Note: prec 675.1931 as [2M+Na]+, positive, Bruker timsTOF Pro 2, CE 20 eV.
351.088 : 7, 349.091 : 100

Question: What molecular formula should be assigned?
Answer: C14H16F2N4OS
